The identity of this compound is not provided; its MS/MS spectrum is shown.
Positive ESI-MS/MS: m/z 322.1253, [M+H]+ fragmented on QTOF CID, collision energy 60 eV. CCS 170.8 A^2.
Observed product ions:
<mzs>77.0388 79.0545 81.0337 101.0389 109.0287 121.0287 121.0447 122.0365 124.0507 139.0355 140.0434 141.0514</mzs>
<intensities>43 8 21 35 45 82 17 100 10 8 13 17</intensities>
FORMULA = C17H17F2NO3
SMILES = COc1ccccc1OCC(=O)NCCc1cc(F)cc(F)c1
